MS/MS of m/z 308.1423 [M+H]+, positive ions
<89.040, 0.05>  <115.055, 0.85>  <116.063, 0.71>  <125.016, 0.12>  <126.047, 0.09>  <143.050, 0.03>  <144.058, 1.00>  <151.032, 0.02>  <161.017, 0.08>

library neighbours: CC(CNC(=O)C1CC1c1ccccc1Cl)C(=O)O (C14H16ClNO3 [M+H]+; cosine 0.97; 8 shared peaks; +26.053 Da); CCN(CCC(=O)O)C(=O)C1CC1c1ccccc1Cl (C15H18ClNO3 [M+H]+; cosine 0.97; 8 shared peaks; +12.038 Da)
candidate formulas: C10H22ClN7S (+1.4 ppm), C17H22ClNO2 (+3.6 ppm), C7H20ClF2N7O2 (+4.9 ppm), C12H22FN3O3S (-5.1 ppm); 33 CHNOPSFCl formulas within 10 ppm
formula: C17H22ClNO2
smiles: O=C(C1CC1c1cccc(Cl)c1)N1CCC(CCO)CC1
instrument: Bruker timsTOF Pro 2
collision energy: 60 eV
ccs: 177.9
